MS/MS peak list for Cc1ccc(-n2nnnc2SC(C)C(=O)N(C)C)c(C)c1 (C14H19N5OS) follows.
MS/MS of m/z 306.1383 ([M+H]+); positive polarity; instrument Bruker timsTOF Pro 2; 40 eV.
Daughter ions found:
# large, over 30%
72.044 [C3H6NO+] 72.081 [C4H10N+] 76.021 104.053 [C4H10NS+] 132.048 [C5H10NOS+] 147.092 205.080
# medium, 5 to 30%
145.076 146.084 171.091 177.048 179.063
